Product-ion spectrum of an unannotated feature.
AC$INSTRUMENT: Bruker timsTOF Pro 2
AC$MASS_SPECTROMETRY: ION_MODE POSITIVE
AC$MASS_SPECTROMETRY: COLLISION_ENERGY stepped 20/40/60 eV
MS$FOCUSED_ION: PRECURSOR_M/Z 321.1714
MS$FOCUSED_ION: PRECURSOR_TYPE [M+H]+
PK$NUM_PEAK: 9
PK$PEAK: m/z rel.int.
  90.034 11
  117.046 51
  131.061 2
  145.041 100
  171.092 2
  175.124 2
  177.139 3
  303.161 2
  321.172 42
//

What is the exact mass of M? 320.1637. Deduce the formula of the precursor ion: C19H21N4O+. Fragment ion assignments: 145.041 C8H5N2O+, 117.046 C7H5N2+, 90.034 C6H4N+. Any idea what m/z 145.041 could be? C8H5N2O+. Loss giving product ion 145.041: C11H16N2. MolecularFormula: C19H20N4O. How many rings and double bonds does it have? 12. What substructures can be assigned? amide, aniline nitrogen, benzene ring, piperidine, imidazole. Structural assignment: O=C(Nc1ccccc1N1CCCCC1)c1ccc2[nH]cnc2c1. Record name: N-[2-(piperidin-1-yl)phenyl]-1H-1,3-benzodiazole-5-carboxamide.
